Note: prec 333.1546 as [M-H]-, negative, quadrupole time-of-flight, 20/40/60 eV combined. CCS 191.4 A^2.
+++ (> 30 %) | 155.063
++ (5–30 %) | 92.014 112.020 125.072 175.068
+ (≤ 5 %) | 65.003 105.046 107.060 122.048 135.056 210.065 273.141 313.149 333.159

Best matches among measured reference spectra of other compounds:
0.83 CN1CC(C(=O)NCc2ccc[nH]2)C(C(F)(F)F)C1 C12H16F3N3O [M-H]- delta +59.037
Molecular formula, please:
C14H21F3N4O2
Interpret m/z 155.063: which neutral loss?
C7H12F2N2O
Degrees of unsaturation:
5
Substructures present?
amide, tertiary amine, pyrrolidine, trifluoromethyl
Which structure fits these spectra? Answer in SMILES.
CC(C)c1noc(CCNC(=O)C2CN(C)CC2C(F)(F)F)n1
